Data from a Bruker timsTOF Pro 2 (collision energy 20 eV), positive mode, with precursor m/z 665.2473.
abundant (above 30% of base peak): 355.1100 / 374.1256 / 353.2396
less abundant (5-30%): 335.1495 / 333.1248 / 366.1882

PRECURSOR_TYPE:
[2M+H]+
Exact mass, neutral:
332.1195
Identify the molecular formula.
C17H20N2O3S
